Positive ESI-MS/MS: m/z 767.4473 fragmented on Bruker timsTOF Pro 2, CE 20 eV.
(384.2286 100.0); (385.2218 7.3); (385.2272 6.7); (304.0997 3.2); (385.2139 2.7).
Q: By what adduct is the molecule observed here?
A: [2M+H]+
Q: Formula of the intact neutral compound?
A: C22H29N3O3
Q: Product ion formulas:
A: 384.2286 C22H30N3O3+
Q: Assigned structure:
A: Cc1ccc2[nH]cc(CCC(=O)N3CC(C)C(C(=O)N4CCOCC4)C3)c2c1
